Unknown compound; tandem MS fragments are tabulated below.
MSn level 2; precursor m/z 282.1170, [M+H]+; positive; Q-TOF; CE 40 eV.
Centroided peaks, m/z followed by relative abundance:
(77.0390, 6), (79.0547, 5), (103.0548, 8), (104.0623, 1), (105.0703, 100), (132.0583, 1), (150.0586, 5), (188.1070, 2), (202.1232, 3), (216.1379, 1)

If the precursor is [M+H]+, then M = 282.1170 - 1.0073 = 281.1097 Da.
Elemental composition C14H19NO3S (+4.1 ppm, RDBE 6), picked from 21 formulas within 10 ppm.
Main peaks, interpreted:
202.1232 C13H16NO+, loss of CH4O2S
150.0586 C5H12NO2S+, loss of C9H8O
105.0703 C8H9+, loss of C6H11NO3S
103.0548 C8H7+, loss of C6H13NO3S
79.0547 C6H7+, loss of C8H13NO3S
77.0390 C6H5+, loss of C8H15NO3S; phenyl
These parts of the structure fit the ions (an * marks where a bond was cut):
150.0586 *N(C)C1CCS(=O)(=O)C1
105.0703 *Cc1ccccc1C
103.0548 *Cc1ccccc1C
79.0547 *c1ccccc1*
Top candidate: N-(1,1-dioxo-1lambda6-thiolan-3-yl)-N-methyl-2-(2-methylphenyl)acetamide, C14H19NO3S, SMILES C1(N(C)C(=O)Cc2ccccc2C)CCS(=O)(=O)C1
The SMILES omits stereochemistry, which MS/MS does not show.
